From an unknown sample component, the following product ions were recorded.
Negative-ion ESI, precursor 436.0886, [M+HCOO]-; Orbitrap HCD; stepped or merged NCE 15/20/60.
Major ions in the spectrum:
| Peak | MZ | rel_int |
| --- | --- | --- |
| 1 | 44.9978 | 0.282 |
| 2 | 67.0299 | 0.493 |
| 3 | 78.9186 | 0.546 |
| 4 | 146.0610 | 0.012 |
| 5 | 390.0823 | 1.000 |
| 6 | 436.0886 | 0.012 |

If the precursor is [M+HCOO]-, then M = 436.0886 - 44.9982 = 391.0904 Da.
Allowing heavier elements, C18H22BrN3O2 fits at +2.2 ppm (RDBE 9).
Fragment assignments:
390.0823 C18H21BrN3O2-, loss of formic acid from the adduct (CH2O2)
78.9186 Br-, loss of C19H23N3O4; bromide
67.0299 C3H3N2-, loss of C16H20BrNO4
Fragment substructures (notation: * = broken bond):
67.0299 *n1ccnc1
Pretty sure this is Brc1cccc(CCC(=O)NC2CC(Cn3ccnc3)CC2O)c1 - formula checks out as C18H22BrN3O2.
